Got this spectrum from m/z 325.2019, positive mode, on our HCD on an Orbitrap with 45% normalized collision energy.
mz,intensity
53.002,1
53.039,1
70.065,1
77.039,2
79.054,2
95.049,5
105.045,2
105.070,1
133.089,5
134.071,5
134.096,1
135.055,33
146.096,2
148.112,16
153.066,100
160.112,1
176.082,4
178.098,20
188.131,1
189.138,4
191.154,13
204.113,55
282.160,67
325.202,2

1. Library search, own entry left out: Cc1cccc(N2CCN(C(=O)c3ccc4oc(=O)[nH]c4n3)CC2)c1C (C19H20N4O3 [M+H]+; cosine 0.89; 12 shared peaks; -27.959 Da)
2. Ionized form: [M+H]+
3. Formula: C19H24N4O
4. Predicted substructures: amide; aniline nitrogen; benzene ring; piperazine; pyrazole
5. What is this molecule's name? 1-(3-CYCLOPROPYL-1H-PYRAZOLE-5-CARBONYL)-4-(2,3-DIMETHYLPHENYL)PIPERAZINE
6. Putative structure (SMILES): Cc1cccc(N2CCN(C(=O)c3cc(C4CC4)[nH]n3)CC2)c1C
